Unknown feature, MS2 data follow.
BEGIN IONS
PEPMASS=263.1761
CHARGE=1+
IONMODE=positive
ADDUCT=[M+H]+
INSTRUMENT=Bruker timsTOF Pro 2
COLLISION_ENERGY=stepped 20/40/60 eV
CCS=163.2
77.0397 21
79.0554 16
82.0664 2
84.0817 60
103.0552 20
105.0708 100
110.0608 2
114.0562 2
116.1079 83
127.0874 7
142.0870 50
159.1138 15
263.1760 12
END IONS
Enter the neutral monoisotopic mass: 262.1681
Precursor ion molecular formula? C15H23N2O2+
Fragment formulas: 116.1079 C6H14NO+, 105.0708 C8H9+, 84.0817 C5H10N+
Give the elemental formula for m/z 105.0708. C8H9+
Neutral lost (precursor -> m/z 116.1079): C9H9NO
Diagnostic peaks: 84.0817 = tetrahydropyridinium (piperidine type); 77.0397 = phenyl
Empirical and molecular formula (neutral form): C15H22N2O2
What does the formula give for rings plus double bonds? 6
What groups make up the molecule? methoxy; urea; benzene ring; piperidine
Best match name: 4-methoxy-N-(1-phenylethyl)piperidine-1-carboxamide
Tentative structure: COC1CCN(C(=O)NC(C)c2ccccc2)CC1
